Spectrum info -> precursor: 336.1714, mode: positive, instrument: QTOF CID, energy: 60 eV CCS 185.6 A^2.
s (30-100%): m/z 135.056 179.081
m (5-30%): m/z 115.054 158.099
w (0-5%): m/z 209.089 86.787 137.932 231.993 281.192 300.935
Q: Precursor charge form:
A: [M+H]+
Q: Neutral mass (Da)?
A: 335.1634
Q: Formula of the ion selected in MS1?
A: C20H22N3O2+
Q: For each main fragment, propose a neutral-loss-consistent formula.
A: 135.056 C7H7N2O+; 115.054 C9H7+
Q: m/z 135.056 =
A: C7H7N2O+
Q: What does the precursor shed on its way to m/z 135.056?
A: C13H15NO
Q: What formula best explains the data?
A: C20H21N3O2
Q: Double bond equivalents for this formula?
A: 12
Q: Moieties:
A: amide; benzene ring; pyridine; piperidine
Q: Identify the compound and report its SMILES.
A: Cc1cc(C(=O)N2CCCCC2c2ccccc2)c2c(C)noc2n1
